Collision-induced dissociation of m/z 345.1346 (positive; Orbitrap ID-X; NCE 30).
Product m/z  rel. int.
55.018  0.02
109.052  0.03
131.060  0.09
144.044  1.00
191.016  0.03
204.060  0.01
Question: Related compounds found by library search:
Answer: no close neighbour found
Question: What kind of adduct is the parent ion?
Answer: [M+H]+
Question: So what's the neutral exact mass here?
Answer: 344.1273
Question: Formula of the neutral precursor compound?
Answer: C20H16N4O2
Question: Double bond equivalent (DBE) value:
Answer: 15
Question: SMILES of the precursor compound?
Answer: O=C(c1cc2ccccc2[nH]1)N1CC(c2nc(-c3ccccc3)no2)C1
